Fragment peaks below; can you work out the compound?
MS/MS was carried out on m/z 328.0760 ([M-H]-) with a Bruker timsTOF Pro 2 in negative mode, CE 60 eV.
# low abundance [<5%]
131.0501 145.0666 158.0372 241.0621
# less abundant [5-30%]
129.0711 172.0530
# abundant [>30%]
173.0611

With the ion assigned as [M-H]-, the free molecule has mass 328.0760 + 1.0073 = 329.0833.
Of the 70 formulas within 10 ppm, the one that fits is C16H15N3O3S (-0.4 ppm, RDBE 11).
How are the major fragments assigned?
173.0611 C11H9O2-, loss of C5H5N3OS
145.0666 C10H9O-, loss of C6H5N3O2S
131.0501 C9H7O-, loss of C7H7N3O2S
129.0711 C10H9-, loss of C6H5N3O3S
Structural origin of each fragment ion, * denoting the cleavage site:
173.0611 *c1cc(=O)c2cc(C)cc(C)c2o1
Compound: N-(5-ethyl-1,3,4-thiadiazol-2-yl)-6,8-dimethyl-4-oxo-4H-chromene-2-carboxamide. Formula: C16H15N3O3S. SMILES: CCc1nnc(NC(=O)c2cc(=O)c3cc(C)cc(C)c3o2)s1.
